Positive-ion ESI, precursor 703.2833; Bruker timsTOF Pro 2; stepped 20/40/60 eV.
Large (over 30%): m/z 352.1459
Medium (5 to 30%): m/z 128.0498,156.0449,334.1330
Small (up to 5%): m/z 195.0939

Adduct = [2M+H]+
Formula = C20H18FN3O2
Precursor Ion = C40H37F2N6O4+
Fragments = 352.1459 C20H19FN3O2+; 156.0449 C10H6NO+; 128.0498 C9H6N+
Smiles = O=C(Nc1cc(F)cc(N2CCOCC2)c1)c1ccc2ccccc2n1
